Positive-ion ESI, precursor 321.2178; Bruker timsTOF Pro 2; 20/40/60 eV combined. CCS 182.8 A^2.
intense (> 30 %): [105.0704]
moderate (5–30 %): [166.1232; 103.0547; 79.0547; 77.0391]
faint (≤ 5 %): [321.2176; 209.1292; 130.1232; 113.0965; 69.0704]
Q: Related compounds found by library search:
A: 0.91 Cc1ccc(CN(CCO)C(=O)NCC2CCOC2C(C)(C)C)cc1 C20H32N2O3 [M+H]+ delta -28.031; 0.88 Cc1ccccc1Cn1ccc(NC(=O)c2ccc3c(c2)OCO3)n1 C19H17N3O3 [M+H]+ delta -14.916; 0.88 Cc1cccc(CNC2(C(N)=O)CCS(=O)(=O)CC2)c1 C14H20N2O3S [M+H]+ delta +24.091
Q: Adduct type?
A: [M+H]+
Q: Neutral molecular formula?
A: C18H28N2O3
Q: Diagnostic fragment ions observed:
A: 77.0391 = phenyl
Q: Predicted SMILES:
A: Cc1ccc(CN(CCO)C(=O)NC2CC(C)OC(C)C2)cc1
Q: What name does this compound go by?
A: 3-(2,6-dimethyloxan-4-yl)-1-(2-hydroxyethyl)-1-[(4-methylphenyl)methyl]urea
